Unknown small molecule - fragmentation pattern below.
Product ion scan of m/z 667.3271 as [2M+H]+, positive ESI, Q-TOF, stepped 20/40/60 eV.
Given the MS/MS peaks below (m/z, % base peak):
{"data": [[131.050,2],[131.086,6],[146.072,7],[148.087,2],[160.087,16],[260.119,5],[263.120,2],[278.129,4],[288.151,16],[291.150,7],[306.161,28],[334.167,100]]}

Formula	C19H19N5O
Groups	aniline nitrogen; benzene ring; pyrrolidine
Name	1'-[1-(4-methylphenyl)-1H-1,2,3,4-tetrazol-5-yl]-3H-spiro[2-benzofuran-1,3'-pyrrolidine]
Smiles	Cc1ccc(-n2nnnc2N2CCC3(C2)OCc2ccccc23)cc1
